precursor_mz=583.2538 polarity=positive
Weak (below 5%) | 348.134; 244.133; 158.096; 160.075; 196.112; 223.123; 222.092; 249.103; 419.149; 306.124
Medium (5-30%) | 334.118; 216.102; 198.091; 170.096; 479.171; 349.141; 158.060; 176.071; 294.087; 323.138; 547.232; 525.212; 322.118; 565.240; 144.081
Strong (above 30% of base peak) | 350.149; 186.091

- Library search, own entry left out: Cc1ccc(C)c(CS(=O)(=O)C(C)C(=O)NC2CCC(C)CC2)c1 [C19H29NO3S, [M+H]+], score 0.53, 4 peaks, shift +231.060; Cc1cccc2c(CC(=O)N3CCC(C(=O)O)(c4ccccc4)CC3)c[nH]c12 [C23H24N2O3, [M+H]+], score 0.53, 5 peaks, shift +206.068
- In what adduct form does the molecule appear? [M+H]+
- MONOISOTOPIC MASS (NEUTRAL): 582.2478
- From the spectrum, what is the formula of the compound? C33H34N4O6
- Which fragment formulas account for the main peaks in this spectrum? 350.149 C20H20N3O3+, 334.118 C19H16N3O3+, 186.091 C12H12NO+
- What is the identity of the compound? Okaramine D
- Can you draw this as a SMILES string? COC1C2(O)C(=O)N3C=CC(C)(C)c4[nH]c5ccccc5c4C=C3C(=O)N2C23C(CO)C(C)(C)N2c2ccccc2C13O
- Which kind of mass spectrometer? Orbitrap ID-X
- Energy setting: NCE 30
